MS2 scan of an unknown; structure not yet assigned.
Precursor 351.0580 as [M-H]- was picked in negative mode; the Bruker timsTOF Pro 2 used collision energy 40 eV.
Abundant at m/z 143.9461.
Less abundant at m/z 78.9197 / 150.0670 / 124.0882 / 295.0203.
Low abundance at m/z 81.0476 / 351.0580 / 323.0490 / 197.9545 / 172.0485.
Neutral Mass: 352.0647
Diagnostic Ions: 78.9197 = bromide
Formula: C13H17BrN6O
Smiles: CCn1cc(Br)cc1C(=O)NC1CNCC1n1ccnn1
